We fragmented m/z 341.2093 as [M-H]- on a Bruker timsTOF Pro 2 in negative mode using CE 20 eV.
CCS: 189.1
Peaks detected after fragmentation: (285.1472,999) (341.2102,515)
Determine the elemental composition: C18H26N6O. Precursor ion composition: C18H25N6O-. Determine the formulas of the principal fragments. 285.1472 C14H17N6O-. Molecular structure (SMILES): CC1CN(c2ccccn2)CC1C(=O)NCc1ncnn1C(C)(C)C. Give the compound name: (3S,4S)-N-[(1-tert-butyl-1H-1,2,4-triazol-5-yl)methyl]-4-methyl-1-(pyridin-2-yl)pyrrolidine-3-carboxamide.
